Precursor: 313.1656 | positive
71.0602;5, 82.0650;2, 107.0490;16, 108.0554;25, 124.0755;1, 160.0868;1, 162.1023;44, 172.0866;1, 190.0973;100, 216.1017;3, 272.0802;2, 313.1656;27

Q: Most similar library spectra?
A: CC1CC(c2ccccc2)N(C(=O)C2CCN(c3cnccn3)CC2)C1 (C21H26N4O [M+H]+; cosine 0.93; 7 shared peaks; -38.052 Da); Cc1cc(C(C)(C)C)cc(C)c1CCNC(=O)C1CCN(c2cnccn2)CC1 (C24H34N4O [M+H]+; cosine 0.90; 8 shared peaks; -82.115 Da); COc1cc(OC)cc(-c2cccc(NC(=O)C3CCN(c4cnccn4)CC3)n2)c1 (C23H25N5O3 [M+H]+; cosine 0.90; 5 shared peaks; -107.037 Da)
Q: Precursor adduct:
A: [M+H]+
Q: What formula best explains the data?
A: C17H20N4O2
Q: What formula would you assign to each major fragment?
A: 190.0973 C10H12N3O+; 162.1023 C9H12N3+; 108.0554 C5H6N3+; 107.0490 C7H7O+
Q: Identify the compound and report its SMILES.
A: O=C(NCc1cccc(O)c1)C1CCN(c2cnccn2)CC1
Q: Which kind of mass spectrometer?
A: Orbitrap ID-X
Q: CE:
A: NCE 30
